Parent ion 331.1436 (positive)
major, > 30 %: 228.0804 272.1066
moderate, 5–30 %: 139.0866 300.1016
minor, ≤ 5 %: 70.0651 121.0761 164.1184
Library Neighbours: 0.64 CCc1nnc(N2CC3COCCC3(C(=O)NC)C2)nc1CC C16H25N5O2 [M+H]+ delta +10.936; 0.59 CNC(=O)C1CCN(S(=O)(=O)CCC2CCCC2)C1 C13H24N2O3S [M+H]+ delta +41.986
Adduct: [M+H]+
Candidate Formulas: C13H28ClO5P (+0.1 ppm), C11H16F2N8O2 (-0.3 ppm), C13H22N4O4S (+0.4 ppm), C16H18F4N2O (+2.4 ppm), C14H23FN4S2 (+4.6 ppm); 30 CHNOPSFCl formulas within 5 ppm
Formula: C13H22N4O4S
Smiles: CCOCCNS(=O)(=O)c1cccc(N(C)CC(=O)NC)n1
Instrument: Orbitrap ID-X
Collision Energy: 20% (normalized)
